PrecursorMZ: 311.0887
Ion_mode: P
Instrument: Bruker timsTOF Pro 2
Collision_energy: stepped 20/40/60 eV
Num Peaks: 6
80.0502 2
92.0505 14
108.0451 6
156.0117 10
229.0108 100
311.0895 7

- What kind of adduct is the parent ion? [M+H]+
- Monoisotopic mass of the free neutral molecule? 310.0810
- Which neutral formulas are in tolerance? C14H18N2O2S2 (+1.5 ppm), C8H14F4N2O6 (+8.5 ppm), C18H14O5 (-8.7 ppm), C11H20Cl2N4S (+9.2 ppm); 65 CHNOPSFCl formulas within 10 ppm
- Formula: C14H18N2O2S2
- What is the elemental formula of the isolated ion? C14H19N2O2S2+
- Peak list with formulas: 229.0108 C8H9N2O2S2+; 156.0117 C6H6NO2S+
- Rings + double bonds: 7
- SMILES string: O=S1(=O)NC(CSC2CCCCC2)=Nc2ccccc21
